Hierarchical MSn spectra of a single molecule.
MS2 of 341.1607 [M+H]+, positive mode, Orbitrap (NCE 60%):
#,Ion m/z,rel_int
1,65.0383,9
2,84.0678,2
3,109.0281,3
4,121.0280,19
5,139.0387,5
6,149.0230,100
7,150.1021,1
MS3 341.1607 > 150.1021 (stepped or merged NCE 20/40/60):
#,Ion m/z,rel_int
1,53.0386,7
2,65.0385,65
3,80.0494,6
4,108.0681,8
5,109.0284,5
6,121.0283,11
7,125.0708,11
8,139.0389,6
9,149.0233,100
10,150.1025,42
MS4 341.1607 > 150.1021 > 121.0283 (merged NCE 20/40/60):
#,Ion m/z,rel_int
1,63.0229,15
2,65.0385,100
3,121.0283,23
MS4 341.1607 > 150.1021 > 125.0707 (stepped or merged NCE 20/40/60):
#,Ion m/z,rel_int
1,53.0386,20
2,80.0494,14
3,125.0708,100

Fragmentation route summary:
C18H21N4O3+ -(C10H9NO3)-> C8H12N3+
What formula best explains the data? C18H20N4O3
Structure, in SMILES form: Cc1cnc(CN2CCN(C(=O)c3ccc4c(c3)OCO4)CC2)nc1
